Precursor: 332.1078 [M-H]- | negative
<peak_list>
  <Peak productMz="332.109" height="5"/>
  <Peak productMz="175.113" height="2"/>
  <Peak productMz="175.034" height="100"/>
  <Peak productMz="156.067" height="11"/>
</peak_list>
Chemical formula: C16H19N3O3S. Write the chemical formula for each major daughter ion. 175.034 C9H7N2S-; 156.067 C7H10NO3-. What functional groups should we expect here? alcohol; urea; benzene ring; thiazole. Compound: 1-[(4-hydroxyoxan-4-yl)methyl]-3-(5-phenyl-1,3-thiazol-2-yl)urea. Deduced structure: O=C(NCC1(O)CCOCC1)Nc1ncc(-c2ccccc2)s1. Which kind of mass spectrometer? Bruker timsTOF Pro 2. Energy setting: 20 eV. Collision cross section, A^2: 184.4.
